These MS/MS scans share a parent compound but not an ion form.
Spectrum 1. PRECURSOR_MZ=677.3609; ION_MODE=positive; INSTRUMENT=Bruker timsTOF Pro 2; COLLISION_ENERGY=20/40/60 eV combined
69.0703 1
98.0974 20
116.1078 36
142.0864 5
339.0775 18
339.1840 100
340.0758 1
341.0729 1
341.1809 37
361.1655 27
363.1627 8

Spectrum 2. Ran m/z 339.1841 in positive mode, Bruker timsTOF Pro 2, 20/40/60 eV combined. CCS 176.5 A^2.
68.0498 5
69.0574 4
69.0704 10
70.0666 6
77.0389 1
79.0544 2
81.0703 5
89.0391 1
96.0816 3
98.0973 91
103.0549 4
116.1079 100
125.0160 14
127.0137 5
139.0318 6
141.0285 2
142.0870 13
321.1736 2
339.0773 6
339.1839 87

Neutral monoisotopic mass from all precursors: 338.1768 from 677.3609 as [2M+H]+, 338.1768 from 339.1841 as [M+H]+.
Q: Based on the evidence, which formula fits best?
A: C18H27ClN2O2
Q: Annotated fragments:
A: from the [2M+H]+ precursor, 339.1840 C18H28ClN2O2+; 142.0864 C7H12NO2+; 116.1078 C6H14NO+; 98.0974 C6H12N+
Q: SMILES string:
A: CC(O)C1CCN(C(=O)NCC(C)(C)Cc2cccc(Cl)c2)C1
